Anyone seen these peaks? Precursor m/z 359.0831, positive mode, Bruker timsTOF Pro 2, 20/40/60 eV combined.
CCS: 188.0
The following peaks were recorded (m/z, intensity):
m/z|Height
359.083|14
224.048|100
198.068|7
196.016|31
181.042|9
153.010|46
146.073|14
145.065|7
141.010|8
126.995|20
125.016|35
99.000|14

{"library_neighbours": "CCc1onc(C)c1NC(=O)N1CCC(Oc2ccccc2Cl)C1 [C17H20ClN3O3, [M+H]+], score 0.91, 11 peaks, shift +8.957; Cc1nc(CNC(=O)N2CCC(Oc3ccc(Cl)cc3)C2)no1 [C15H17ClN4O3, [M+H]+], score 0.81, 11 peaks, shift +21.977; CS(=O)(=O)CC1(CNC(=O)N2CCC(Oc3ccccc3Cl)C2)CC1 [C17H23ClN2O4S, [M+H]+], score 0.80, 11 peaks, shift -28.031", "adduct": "[M+H]+", "formula": "C15H19ClN2O4S", "fragments": "224.048 C11H11ClNO2+; 153.010 C8H6ClO+; 125.016 C7H6Cl+", "diagnostic_ions": "125.016 = chlorobenzyl", "smiles": "C1CC(Oc2ccc(Cl)cc2)CN1C(=O)NC1CCS(=O)(=O)C1"}
